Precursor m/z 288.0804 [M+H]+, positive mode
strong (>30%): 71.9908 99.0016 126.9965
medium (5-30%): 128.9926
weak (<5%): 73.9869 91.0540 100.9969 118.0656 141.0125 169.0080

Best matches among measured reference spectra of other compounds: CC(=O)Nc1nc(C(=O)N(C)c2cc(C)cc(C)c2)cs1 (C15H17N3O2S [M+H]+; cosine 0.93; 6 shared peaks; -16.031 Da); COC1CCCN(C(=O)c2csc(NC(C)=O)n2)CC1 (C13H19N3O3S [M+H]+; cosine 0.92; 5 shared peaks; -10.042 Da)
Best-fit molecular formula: C14H13N3O2S
What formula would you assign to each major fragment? 126.9965 C4H3N2OS+, 99.0016 C3H3N2S+
What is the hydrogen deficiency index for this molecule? 10
Propose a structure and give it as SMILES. O=C(C)Nc1nc(C(=O)N2CCc3ccccc32)cs1
Identify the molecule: N-[4-(2,3-dihydro-1H-indole-1-carbonyl)-1,3-thiazol-2-yl]acetamide
MS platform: Bruker timsTOF Pro 2
Energy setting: 60 eV
Collision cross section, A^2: 160.9
